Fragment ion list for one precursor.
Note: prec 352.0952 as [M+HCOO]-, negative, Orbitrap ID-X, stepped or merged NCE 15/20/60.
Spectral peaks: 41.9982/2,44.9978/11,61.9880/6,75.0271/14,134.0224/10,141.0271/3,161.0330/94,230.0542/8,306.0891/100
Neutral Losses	CH2O2 (formic acid from the adduct) to 306.0891
Formula	C12H16F3N3OS
Smiles	CC(C)SCCNC(=O)Nc1cc(C(F)(F)F)ccn1
Name	3-[2-(propan-2-ylsulfanyl)ethyl]-1-[4-(trifluoromethyl)pyridin-2-yl]urea
